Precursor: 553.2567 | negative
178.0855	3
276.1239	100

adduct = [2M-H]-
neutral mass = 277.1314
formula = C15H19NO4
fragments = 276.1239 C15H18NO4-
name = 1-[2-(3,4-dimethylphenoxy)acetyl]pyrrolidine-3-carboxylic acid
smiles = Cc1ccc(OCC(=O)N2CCC(C(=O)O)C2)cc1C
instrument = Bruker timsTOF Pro 2
collision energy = 20 eV
ccs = 229.0
